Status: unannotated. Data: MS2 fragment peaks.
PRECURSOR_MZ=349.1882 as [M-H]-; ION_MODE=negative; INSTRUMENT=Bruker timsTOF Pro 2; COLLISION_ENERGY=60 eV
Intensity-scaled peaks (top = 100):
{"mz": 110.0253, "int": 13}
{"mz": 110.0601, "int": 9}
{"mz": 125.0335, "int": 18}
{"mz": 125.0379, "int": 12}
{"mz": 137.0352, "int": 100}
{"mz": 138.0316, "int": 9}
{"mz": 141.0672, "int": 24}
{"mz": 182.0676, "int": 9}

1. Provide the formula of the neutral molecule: C17H26N4O4
2. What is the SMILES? C1CC(C(NC(=O)CN2CCCC2=O)c2nc(C(C)C)no2)CCO1
